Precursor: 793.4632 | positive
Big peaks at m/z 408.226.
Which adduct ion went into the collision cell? [2M+Na]+. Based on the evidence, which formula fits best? C22H31N3O3. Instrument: Bruker timsTOF Pro 2. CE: 60 eV. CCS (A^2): 282.2.
